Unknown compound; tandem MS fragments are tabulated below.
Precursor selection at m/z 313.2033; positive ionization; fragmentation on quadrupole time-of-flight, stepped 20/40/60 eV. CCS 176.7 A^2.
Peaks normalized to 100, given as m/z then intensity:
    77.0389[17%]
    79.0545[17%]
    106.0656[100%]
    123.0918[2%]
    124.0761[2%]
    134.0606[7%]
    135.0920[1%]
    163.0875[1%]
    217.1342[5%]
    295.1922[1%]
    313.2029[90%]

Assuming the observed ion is [M+H]+, M is 313.2033 - 1.0073 = 312.1960 Da.
Elemental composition C18H24N4O (+3.2 ppm, RDBE 9), picked from 18 formulas within 10 ppm.
Sub-formulas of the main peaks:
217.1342 C13H17N2O+, loss of C5H8N2
134.0606 C8H8NO+, loss of C10H17N3
106.0656 C7H8N+, loss of C11H17N3O
77.0389 C6H5+, loss of C12H20N4O
Give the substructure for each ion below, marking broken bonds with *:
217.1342 *C1CCN(C(=O)c2cc(CC)ccn2)CC1
134.0606 *C(=O)c1cc(CC)ccn1
106.0656 *c1cc(CC)ccn1
Annotated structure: 4-ethyl-2-[4-(1-ethyl-1H-pyrazol-4-yl)piperidine-1-carbonyl]pyridine (C18H24N4O), CCc1ccnc(C(=O)N2CCC(c3cnn(CC)c3)CC2)c1
